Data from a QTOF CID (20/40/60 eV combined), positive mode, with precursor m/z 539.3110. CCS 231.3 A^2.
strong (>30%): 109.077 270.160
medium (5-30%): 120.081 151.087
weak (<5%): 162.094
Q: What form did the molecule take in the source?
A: [2M+H]+
Q: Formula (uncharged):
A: C16H19N3O
Q: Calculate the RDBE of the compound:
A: 9
Q: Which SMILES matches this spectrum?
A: Cc1n[nH]c(C)c1CCC(=O)N1CCc2ccccc21
